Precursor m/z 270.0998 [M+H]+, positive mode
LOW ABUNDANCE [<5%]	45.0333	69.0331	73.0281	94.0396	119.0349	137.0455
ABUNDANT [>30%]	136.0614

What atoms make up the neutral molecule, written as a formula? C10H12FN5O3. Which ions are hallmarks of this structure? 136.0614 = protonated adenine. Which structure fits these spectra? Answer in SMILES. Nc1ncnc2c1ncn2C1OC(CO)C(O)C1F. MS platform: Orbitrap ID-X. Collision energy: NCE 60%.
